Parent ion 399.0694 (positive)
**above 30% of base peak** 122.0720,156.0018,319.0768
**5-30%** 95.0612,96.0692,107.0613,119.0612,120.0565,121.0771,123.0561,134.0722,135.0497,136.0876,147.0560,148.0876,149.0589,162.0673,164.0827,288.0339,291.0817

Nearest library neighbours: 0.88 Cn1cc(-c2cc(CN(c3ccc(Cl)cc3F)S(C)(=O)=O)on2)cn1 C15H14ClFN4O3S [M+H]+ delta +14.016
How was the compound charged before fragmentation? [M+H]+
Possible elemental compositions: C16H13ClF6N2O (+0.2 ppm), C16H16ClFN4O3S (+1.4 ppm), C11H16ClF5N4O2S (+4.7 ppm), C13H17Cl2F5N2O2 (+8.5 ppm); 243 CHNOPSFCl formulas within 10 ppm
Proposed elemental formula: C16H16ClFN4O3S
What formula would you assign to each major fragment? 291.0817 C14H13ClFN4+, 156.0018 C7H4ClFN+, 96.0692 C5H8N2+
Deduced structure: o1nc(-c2cnn(C)c2C)cc1CN(c1ccc(Cl)cc1F)S(C)(=O)=O
MS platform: Bruker timsTOF Pro 2
Which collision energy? 60 eV
CCS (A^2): 198.8
